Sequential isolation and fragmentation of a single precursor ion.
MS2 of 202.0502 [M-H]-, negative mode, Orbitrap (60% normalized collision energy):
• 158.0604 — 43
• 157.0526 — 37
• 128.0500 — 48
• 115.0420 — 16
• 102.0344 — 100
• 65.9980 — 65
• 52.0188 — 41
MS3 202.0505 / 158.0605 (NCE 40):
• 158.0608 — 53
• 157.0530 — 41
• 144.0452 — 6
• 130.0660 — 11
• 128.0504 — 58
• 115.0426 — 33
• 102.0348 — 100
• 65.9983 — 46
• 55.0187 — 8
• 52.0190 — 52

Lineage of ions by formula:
C11H8NO3-, minus CO2 gives C10H8NO-
Best-fit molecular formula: C11H9NO3. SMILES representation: c12ccccc1n(C)c(C(=O)O)cc2=O.
